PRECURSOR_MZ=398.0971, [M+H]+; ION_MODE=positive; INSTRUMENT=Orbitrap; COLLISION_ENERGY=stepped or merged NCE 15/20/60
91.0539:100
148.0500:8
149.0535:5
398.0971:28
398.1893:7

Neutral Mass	397.0896
Candidate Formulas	C14H15F4N3O6 (+0.3 ppm), C20H16FN3O3S (+0.5 ppm), C8H16F5N9S2 (+2.0 ppm); 94 CHNOPSFCl formulas within 5 ppm
Formula	C20H16FN3O3S
Fragments	91.0539 C7H7+
Diagnostic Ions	91.0539 = benzyl/tropylium
Smiles	c1cccc(CN2C(=O)N(c3ccc(C)c(F)c3)c3ncccc3S2(=O)=O)c1
Name	2-BENZYL-4-(3-FLUORO-4-METHYLPHENYL)-2H-PYRIDO[2,3-E][1,2,4]THIADIAZIN-3(4H)-ONE 1,1-DIOXIDE
